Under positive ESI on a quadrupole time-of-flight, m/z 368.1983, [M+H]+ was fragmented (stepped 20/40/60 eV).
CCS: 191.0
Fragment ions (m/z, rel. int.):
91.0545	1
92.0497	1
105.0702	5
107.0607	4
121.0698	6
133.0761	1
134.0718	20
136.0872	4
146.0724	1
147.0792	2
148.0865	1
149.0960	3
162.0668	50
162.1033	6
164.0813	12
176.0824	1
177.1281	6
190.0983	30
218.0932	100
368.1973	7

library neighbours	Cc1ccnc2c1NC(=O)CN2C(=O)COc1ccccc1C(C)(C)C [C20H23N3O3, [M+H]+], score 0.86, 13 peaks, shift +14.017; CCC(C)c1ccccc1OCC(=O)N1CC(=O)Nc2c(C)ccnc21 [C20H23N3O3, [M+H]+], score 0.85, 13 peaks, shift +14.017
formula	C21H25N3O3
fragments	218.0932 C11H12N3O2+; 190.0983 C10H12N3O+; 177.1281 C12H17O+; 164.0813 C8H10N3O+; 162.1033 C9H12N3+; 162.0668 C8H8N3O+; 134.0718 C7H8N3+; 105.0702 C8H9+
smiles	Cc1ccc(C(C)C)c(OC(C)C(=O)N2CC(=O)Nc3c(C)ccnc32)c1
